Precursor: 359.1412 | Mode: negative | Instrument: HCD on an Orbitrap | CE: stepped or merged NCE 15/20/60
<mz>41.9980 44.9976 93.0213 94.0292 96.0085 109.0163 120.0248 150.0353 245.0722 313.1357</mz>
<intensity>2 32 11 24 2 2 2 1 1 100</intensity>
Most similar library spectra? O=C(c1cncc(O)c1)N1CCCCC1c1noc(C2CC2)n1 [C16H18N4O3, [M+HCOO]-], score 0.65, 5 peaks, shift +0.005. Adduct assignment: [M+HCOO]-. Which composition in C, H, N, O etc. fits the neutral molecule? C18H19FN2O2. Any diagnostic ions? 41.9980 = cyanate. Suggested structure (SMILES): O=C(NCc1ccc(F)cc1)c1ccnc(OC2CCCC2)c1.
